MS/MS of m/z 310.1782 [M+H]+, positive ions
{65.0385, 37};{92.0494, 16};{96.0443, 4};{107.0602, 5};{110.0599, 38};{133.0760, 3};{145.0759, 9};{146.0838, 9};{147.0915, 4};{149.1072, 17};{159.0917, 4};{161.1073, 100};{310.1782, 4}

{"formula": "C16H19N7", "precursor_ion": "C16H20N7+", "rdbe": "11", "smiles": "Cn1cnc2c(NCc3cccnc3N3CCCC3)ncnc21", "instrument": "Orbitrap ID-X, MSn scans merged into one pseudo-MS2", "collision_energy": "merged NCE 15/20/40/60"}
